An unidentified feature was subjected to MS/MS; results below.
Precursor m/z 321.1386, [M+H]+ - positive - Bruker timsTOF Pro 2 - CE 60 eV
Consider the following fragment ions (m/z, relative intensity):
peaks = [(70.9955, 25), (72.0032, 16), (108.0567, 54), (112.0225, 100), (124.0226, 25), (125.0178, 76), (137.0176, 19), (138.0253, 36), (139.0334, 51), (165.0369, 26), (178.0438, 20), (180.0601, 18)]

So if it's [M+H]+, the molecule itself is 321.1386 - 1.0073 = 320.1313 Da.
10 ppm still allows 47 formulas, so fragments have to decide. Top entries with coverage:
C12H21FN4O3S -1.6 ppm, 96%
C15H20N4O2S +2.0 ppm, 100%
C13H25N2O3PS -3.2 ppm, 96%
C10H21ClN8S +4.6 ppm, 96%
C12H24N4O2S2 -8.6 ppm, 82%
Result: C15H20N4O2S explains the most MS/MS signal at +2.0 ppm, RDBE 8.
The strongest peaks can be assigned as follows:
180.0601 C8H10N3S+, loss of C7H11NO2
178.0438 C8H8N3S+, loss of C7H13NO2
139.0334 C6H7N2S+, loss of C9H14N2O2
138.0253 C6H6N2S+, loss of C9H15N2O2
137.0176 C6H5N2S+, loss of C9H16N2O2
125.0178 C5H5N2S+, loss of C10H16N2O2
Fragments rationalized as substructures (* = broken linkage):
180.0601 *c1sc(-c2cnn(C)c2)nc1C
178.0438 *c1sc(-c2cnn(C)c2)nc1C
Correct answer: Cc1nc(-c2cnn(C)c2)sc1C(=O)NCCC1CCCO1 with formula C15H20N4O2S
